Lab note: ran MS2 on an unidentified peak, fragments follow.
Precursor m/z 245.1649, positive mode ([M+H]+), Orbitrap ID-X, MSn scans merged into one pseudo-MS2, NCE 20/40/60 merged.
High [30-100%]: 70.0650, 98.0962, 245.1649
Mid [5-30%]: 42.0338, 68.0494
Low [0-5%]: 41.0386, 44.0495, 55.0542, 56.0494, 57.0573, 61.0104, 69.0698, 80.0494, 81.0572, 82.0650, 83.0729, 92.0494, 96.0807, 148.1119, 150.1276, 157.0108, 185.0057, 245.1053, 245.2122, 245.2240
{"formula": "C15H20N2O", "smiles": "O=c1cccc2n1CC1CC2CN2CCCCC12", "main_family": "Fabaceae"}
